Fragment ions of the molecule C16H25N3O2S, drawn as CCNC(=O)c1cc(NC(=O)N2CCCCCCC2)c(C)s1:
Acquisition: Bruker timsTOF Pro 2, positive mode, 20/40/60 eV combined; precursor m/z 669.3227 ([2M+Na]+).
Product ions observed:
INTENSE (>30%):
346.156 [C16H25N3NaO2S+]
FAINT (<5%):
233.036 [C9H10N2NaO2S+]
CCS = 256.5
